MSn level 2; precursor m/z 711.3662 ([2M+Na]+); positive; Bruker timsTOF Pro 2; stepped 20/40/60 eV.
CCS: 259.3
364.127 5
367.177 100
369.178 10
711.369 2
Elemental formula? C15H28N4O3S
Q: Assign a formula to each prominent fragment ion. 367.177 C15H28N4NaO3S+
